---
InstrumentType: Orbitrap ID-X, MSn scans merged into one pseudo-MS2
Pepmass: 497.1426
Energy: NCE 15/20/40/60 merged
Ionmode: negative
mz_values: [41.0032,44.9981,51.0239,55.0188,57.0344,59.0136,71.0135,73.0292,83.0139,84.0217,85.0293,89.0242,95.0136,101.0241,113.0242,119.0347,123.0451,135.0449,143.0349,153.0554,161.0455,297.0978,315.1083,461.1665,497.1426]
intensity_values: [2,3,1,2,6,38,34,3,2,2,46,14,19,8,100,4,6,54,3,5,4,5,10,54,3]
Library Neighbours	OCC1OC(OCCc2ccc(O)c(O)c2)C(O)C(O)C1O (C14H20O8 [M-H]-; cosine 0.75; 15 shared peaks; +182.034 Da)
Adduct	[M+Cl]-
Candidate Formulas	C20H30O12 (-1.1 ppm), C13H30N6O10S (-2.6 ppm), C18H30ClF3N2O6 (-2.7 ppm), C21H25F2N6O2P (-2.7 ppm), C31H27O2P (-3.6 ppm); 130 CHNOPSFCl formulas within 5 ppm
Formula	C20H30O12
Neutral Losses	ClH (hydrogen chloride) to 461.1665
Np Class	Shikimates and Phenylpropanoids > Phenylethanoids (C6-C2)
Smiles	CC1OC(OC2C(O)C(CO)OC(OCCc3ccc(O)c(O)c3)C2O)C(O)C(O)C1O
Name	Verbasoside
